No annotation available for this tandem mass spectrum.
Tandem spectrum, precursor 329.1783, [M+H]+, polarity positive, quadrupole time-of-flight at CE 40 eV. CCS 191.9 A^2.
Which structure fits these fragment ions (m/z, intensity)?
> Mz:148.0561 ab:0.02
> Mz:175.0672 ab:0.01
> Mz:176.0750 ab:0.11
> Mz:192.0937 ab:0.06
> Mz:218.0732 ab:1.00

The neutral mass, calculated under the [M+H]+ assumption, is 329.1783 - 1.0073 = 328.1710 Da.
Accurate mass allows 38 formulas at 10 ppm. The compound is C18H21FN4O (+3.3 ppm, 10 rings plus double bonds).
Candidate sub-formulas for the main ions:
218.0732 C11H9FN3O+, loss of C7H13N
192.0937 C10H11FN3+, loss of C8H11NO
176.0750 C10H9FN2+, loss of C8H13N2O
Assigned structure O=C(NCc1ccc(-n2ccnc2)c(F)c1)NC(C1CC1)C1CC1; molecular formula C18H21FN4O.
